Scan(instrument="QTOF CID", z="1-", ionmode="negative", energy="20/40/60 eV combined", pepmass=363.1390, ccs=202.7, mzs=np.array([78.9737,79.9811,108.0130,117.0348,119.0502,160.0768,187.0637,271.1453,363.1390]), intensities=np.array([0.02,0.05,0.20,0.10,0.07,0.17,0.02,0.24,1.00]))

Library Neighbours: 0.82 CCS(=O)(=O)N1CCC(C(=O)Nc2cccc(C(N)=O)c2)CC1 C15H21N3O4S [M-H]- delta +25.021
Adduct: [M-H]-
Formula: C18H24N2O4S
Precursor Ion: C18H23N2O4S-
Fragments: 271.1453 C16H19N2O2-; 160.0768 C10H10NO-; 119.0502 C8H7O-; 117.0348 C8H5O-; 108.0130 C2H6NO2S-
Smiles: CCS(=O)(=O)N1CCC(C(=O)NC(C)c2cc3ccccc3o2)CC1
